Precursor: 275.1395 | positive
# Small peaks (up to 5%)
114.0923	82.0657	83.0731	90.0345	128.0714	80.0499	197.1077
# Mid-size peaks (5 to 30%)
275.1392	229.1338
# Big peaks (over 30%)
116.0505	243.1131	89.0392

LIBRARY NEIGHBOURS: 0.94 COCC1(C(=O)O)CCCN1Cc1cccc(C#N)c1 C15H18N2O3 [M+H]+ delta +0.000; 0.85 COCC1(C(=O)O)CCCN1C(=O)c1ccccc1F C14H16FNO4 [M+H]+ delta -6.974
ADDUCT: [M+H]+
FORMULA: C15H18N2O3
FRAGMENTS: 243.1131 C14H15N2O2+; 116.0505 C8H6N+; 89.0392 C7H5+
RDBE: 8
SMILES: COCC1(C(=O)O)CCCN1Cc1ccc(C#N)cc1
INSTRUMENT: Bruker timsTOF Pro 2
COLLISION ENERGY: 20/40/60 eV combined
CCS: 166.0
